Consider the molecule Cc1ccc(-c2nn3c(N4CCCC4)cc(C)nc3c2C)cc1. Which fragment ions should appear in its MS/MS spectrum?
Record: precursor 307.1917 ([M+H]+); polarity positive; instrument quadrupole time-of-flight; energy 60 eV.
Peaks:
Dominant [>30%] at m/z 96.0812 119.0610 148.0873 [C8H10N3+] 188.1188 190.1344 215.1301 [C12H15N4+].
Intermediate [5-30%] at m/z 121.0764.
CCS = 179.5
